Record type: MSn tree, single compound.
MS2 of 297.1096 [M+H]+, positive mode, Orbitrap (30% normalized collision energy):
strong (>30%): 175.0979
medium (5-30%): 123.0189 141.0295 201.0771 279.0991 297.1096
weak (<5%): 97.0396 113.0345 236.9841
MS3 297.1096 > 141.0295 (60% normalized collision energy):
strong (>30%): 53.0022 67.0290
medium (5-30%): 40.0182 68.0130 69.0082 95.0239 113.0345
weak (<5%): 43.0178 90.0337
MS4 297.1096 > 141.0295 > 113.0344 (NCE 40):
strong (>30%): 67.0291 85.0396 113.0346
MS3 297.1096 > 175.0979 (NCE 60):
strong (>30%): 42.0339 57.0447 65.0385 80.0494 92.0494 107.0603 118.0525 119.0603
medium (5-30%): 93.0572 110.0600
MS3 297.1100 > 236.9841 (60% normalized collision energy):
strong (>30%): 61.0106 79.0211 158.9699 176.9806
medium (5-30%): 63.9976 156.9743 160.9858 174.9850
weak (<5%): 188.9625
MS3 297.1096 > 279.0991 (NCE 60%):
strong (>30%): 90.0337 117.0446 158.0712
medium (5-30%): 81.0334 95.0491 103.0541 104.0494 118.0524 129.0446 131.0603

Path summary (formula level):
C14H13N6O2+ -(C5H2N2O2)-> C9H11N4+
C14H13N6O2+ -(H2O)-> C14H11N6O+
FORMULA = C14H12N6O2
SMILES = Cc1nc(-c2cccc(NC(=O)c3ccc(=O)[nH]n3)c2)n[nH]1
